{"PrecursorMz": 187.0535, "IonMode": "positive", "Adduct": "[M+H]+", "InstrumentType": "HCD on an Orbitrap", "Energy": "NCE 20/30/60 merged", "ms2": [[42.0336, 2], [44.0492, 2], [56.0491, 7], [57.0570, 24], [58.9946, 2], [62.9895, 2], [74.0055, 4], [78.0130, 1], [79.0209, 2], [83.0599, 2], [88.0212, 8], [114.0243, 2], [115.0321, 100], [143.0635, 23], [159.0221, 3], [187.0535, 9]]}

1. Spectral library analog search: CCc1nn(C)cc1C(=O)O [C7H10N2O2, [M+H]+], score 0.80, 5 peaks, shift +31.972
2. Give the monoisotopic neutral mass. 186.0463
3. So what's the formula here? C7H10N2O2S
4. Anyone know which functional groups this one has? imidazole
5. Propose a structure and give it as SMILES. CCOC(=O)n1ccn(C)c1=S
6. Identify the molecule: Carbimazole
